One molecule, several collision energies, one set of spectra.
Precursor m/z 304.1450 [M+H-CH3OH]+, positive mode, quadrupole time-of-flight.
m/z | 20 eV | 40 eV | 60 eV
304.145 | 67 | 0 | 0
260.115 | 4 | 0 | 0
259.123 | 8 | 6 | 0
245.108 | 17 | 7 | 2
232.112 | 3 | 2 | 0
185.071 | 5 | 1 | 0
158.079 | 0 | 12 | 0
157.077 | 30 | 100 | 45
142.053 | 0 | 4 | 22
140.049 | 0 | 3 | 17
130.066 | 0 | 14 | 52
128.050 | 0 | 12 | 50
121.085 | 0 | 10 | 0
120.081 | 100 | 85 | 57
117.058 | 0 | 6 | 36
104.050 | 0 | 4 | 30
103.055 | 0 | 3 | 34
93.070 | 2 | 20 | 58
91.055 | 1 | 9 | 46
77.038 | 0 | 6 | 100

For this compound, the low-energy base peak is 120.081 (C8H10N+) and the high-energy base peak is 77.038 (C6H5+).
- Identify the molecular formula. C20H21N3O2
- Enter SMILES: COCc1ccccc1CNC(=O)Cc1cnn(-c2ccccc2)c1
